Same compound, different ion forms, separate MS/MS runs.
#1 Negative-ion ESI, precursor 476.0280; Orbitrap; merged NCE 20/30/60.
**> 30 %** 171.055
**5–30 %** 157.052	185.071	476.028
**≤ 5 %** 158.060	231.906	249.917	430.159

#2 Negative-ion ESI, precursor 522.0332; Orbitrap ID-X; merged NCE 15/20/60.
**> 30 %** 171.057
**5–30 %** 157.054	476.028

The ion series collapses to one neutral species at 477.0353 from 476.0280 as [M-H]-; 477.0350 from 522.0332 as [M+HCOO]-.
- Which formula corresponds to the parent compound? C20H20BrN3O4S
- Key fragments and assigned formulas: from the [M+HCOO]- precursor, 476.028 C20H19BrN3O4S-, 171.057 C10H7N2O-
- Tentative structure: Brc1ccc(OCC)c(S(=O)(=O)NCCn2nc(-c3ccccc3)ccc2=O)c1
